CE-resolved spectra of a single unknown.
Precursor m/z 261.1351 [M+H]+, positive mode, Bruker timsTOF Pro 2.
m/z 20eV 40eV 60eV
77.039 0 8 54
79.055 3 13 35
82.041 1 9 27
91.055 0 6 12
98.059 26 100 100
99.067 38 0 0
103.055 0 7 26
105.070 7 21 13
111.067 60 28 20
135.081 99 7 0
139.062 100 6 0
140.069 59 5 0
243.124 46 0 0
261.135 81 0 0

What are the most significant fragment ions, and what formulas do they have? 243.124 C13H15N4O+, 139.062 C5H7N4O+, 135.081 C9H11O+, 111.067 C4H7N4+, 105.070 C8H9+, 103.055 C8H7+, 99.067 C3H7N4+, 91.055 C7H7+. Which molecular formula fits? C13H16N4O2. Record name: 2-(4-ethylphenoxy)-N-(5-methyl-1H-1,2,4-triazol-3-yl)acetamide. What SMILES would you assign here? c1cc(CC)ccc1OCC(=O)Nc1n[nH]c(C)n1.
